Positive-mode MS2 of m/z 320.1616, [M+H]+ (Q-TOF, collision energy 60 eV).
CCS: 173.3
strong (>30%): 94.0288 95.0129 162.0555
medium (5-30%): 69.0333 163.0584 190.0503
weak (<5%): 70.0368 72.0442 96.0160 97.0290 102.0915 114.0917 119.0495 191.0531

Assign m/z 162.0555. C9H8NO2+
Which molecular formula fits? C16H21N3O4
Sum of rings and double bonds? 8
Annotated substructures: amide; furan
Report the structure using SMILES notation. o1c(-c2ccco2)nc(CC(=O)NCCC(=O)NCCC)c1C
